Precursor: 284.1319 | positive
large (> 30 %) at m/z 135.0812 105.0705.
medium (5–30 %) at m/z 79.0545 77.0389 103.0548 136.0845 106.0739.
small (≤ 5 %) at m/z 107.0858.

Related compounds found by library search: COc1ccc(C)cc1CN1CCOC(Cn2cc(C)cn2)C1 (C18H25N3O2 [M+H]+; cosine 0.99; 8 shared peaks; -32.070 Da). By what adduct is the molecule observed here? [M+H]+. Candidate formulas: C14H21NO3S (+1.4 ppm), C14H19ClFN3 (-1.9 ppm), C9H16F3N5O2 (-3.5 ppm), C7H18FN7O2S (+6.9 ppm); 19 CHNOPSFCl formulas within 10 ppm. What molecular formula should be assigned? C14H21NO3S. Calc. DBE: 5. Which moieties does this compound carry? sulfone; methoxy; tertiary amine; benzene ring. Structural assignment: COc1ccc(C)cc1CN(C)C1CCS(=O)(=O)C1. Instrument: Bruker timsTOF Pro 2. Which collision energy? stepped 20/40/60 eV. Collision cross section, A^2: 161.9.
